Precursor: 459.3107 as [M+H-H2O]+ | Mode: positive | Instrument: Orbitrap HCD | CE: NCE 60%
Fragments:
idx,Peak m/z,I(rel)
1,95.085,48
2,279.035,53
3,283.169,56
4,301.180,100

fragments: 301.180 C19H25O3+, 283.169 C19H23O2+, 95.085 C7H11+
formula: C28H44O6
rdbe: 7
groups: ketone, alcohol, steroid-type tetracycle
smiles: C=C(CC(O)C(C)(O)C1CCC2(O)C3=CC(=O)C4CC(O)C(O)CC4(C)C3CCC12C)C(C)C
name: Ergosta-7,24(28)-dien-6-one, 2,3,14,20,22-pentahydroxy-, (2beta,3beta,5beta,22R)-
